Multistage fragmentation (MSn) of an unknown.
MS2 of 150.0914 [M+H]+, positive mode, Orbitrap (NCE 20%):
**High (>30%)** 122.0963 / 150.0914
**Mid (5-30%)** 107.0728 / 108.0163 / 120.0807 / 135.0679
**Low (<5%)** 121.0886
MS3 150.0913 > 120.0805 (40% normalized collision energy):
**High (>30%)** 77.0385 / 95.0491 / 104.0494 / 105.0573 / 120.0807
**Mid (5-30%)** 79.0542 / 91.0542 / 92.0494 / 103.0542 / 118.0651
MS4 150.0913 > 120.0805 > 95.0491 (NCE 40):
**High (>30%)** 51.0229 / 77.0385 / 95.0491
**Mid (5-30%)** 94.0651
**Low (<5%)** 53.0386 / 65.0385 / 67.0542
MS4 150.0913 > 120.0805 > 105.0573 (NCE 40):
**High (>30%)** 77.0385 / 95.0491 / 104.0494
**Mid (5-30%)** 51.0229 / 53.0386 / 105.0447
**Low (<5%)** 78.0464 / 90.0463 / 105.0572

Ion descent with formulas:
C9H12NO+ -(CH2O)-> C8H10N+ -(CH3)-> C7H7N+
FORMULA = C9H11NO
CLASS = Benzene and substituted derivatives / Benzoyl derivatives
NAME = 4-(DIMETHYLAMINO)BENZALDEHYDE
SMILES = CN(C)c1ccc(C=O)cc1
